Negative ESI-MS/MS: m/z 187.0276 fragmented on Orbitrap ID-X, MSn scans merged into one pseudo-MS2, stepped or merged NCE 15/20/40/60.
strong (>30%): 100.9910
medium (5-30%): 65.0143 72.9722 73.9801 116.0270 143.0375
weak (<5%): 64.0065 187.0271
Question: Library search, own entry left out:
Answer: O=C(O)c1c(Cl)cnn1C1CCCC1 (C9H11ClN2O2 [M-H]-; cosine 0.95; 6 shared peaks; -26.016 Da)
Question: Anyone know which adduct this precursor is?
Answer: [M-H]-
Question: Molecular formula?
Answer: C7H9ClN2O2
Question: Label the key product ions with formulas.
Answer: 143.0375 C6H8ClN2-, 100.9910 C3H2ClN2-, 65.0143 C3HN2-
Question: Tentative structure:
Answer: Clc1cnn(C(C)C)c1C(=O)O
